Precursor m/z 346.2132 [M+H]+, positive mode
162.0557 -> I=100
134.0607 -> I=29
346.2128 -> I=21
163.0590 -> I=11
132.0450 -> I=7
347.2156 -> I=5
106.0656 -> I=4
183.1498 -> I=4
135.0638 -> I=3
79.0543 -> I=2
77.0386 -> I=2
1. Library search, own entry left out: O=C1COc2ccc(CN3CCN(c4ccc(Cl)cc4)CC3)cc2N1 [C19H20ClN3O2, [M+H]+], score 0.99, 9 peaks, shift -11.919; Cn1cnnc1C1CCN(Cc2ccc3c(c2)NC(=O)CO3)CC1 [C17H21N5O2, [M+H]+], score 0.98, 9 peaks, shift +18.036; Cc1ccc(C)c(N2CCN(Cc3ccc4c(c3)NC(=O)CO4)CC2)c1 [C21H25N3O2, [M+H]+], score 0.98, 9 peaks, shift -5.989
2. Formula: C19H27N3O3
3. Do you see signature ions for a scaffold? 77.0386 = phenyl
4. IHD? 8
5. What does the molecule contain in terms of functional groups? lactam, tertiary amine, benzene ring, piperazine
6. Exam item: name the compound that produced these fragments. 6-{[(2S)-2-methyl-4-(oxan-4-yl)piperazin-1-yl]methyl}-3,4-dihydro-2H-1,4-benzoxazin-3-one
7. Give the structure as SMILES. c1(CN2CCN(C3CCOCC3)CC2C)ccc2c(c1)NC(=O)CO2
8. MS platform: Bruker timsTOF Pro 2
9. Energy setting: stepped 20/40/60 eV
10. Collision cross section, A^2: 192.0
